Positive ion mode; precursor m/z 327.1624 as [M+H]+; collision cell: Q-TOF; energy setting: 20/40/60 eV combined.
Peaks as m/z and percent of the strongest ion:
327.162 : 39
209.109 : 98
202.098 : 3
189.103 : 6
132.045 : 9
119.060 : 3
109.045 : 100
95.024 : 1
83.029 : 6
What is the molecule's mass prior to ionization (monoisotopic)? 326.1543
Ion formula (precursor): C18H20FN4O+
Which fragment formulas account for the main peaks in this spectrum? 209.109 C11H14FN2O+; 132.045 C8H6NO+; 109.045 C7H6F+
Molecular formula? C18H19FN4O
SMILES: c1cccc2c1ncn2CCCNC(=O)NCc1ccc(F)cc1
Exam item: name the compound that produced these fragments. 3-[3-(1H-1,3-benzodiazol-1-yl)propyl]-1-[(4-fluorophenyl)methyl]urea
